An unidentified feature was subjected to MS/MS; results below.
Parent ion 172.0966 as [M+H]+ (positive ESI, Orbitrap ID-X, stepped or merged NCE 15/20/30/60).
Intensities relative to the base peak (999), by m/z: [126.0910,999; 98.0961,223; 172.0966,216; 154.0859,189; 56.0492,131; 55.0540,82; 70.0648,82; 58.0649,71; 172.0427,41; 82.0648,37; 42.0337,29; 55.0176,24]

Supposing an [M+H]+ ion, M works out to 172.0966 - 1.0073 = 171.0893 Da.
Candidate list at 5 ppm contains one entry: C8H13NO3 (-1.3 ppm, RDBE 3).
Fragments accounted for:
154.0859 C8H12NO2+, loss of water (H2O)
126.0910 C7H12NO+, loss of formic acid (or H2O + CO) (CH2O2)
98.0961 C6H12N+, loss of C2H2O3
70.0648 C4H8N+, loss of C4H6O3
58.0649 C3H8N+, loss of C5H6O3
56.0492 C3H6N+, loss of C5H8O3
55.0540 C4H7+, loss of C4H7NO3
These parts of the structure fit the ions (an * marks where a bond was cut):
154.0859 *C(=O)C(C)N1CCCCC1=O
126.0910 *C(C)N1CCCCC1=O
55.0540 *CCCC*
Conclusion: 2-(2-oxopiperidin-1-yl)propanoic acid, C8H13NO3, CC(C(=O)O)N1CCCCC1=O.
